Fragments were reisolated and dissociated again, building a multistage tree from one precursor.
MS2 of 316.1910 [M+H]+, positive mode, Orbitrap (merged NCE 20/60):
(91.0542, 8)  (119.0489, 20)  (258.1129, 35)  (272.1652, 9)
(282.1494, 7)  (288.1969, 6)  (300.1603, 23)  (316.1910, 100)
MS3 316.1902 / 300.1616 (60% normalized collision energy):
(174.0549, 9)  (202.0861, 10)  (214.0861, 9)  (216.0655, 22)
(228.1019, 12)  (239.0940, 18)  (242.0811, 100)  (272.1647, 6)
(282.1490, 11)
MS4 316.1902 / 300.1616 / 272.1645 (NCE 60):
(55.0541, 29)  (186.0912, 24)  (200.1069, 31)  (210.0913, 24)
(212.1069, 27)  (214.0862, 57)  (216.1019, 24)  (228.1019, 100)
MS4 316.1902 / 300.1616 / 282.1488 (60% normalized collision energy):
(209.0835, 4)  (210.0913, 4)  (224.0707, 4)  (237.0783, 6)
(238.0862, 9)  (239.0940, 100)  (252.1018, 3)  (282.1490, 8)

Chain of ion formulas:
C19H26NO3+, minus CH4 gives C18H22NO3+, minus CO gives C17H22NO2+
C19H26NO3+, minus CH4 gives C18H22NO3+, minus H2O gives C18H20NO2+
Which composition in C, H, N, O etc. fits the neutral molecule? C19H25NO3
Report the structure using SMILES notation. COc1cc2c(cc1OC)C1=CC(=O)C(CC(C)C)CN1CC2
